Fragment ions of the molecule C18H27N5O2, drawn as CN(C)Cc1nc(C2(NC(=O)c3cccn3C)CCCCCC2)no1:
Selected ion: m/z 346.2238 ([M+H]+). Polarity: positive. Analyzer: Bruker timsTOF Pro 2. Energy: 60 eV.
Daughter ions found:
m/z (Th) | Int. | Ion
80.049 | 208 | C5H6N+
82.065 | 93 | C5H8N+
108.045 | 1000 | C6H6NO+
